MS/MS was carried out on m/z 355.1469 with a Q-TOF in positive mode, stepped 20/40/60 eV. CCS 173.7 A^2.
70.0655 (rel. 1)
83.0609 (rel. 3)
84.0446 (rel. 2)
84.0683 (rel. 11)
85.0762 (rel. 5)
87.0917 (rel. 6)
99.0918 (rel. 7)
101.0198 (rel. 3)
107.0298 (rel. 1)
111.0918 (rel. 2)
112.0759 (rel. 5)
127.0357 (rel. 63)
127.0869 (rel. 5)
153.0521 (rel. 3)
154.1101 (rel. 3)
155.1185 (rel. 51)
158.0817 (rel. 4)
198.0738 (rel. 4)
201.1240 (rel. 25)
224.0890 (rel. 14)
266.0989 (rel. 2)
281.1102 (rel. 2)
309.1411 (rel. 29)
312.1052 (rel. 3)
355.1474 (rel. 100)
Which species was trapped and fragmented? [M+H]+
What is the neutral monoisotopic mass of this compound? 354.1391
Which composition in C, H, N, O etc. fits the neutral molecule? C17H20F2N2O4
What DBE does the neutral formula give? 8
Structure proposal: O=C(Cc1ccc(F)c(F)c1)N1CCN(C2(C(=O)O)CCOC2)CC1
